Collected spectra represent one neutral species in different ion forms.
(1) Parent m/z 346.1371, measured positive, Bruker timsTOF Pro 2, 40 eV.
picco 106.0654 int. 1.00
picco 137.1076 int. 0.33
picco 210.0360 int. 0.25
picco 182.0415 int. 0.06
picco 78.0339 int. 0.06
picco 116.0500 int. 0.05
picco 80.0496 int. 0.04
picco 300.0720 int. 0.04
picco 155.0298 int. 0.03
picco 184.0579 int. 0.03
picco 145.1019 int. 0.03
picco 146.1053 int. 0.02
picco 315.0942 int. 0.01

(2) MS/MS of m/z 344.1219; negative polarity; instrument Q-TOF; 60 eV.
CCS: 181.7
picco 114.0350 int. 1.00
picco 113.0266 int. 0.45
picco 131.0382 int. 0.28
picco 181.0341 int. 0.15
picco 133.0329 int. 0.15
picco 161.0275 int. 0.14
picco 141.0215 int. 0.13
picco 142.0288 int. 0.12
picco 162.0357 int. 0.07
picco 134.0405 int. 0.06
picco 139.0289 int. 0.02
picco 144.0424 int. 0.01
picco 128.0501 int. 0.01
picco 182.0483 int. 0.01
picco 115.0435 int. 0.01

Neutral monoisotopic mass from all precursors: 345.1298 from 346.1371 as [M+H]+, 345.1292 from 344.1219 as [M-H]-.
1. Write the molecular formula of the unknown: C18H17F2N3O2
2. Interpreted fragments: from the [M-H]- precursor, 181.0341 C9H5F2NO-; 141.0215 C9H3NO-; 133.0329 C8H4FN-; 114.0350 C8H4N-; 113.0266 C8H3N-
3. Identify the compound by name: 4-(difluoromethoxy)-N-methyl-N-[1-(pyridin-2-yl)ethyl]-1H-indole-2-carboxamide
4. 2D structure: CC(c1ccccn1)N(C)C(=O)c1cc2c(OC(F)F)cccc2[nH]1
